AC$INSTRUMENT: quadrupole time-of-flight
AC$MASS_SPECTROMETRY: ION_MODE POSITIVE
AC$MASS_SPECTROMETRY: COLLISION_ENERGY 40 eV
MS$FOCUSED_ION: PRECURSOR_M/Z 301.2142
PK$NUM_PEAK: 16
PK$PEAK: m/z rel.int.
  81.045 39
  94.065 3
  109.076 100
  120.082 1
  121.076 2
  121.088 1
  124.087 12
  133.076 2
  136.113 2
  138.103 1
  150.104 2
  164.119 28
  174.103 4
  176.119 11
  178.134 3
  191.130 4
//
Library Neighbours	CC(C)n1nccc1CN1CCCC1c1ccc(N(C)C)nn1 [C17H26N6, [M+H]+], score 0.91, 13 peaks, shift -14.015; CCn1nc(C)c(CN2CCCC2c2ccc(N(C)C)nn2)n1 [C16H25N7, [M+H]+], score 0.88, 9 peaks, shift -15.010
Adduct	[M+H]+
Formula	C16H24N6
Fragments	164.119 C9H14N3+; 109.076 C6H9N2+; 81.045 C4H5N2+
Smiles	c1cc(CN2CCCC2c2ccc(N(C)C)nn2)n(CC)n1
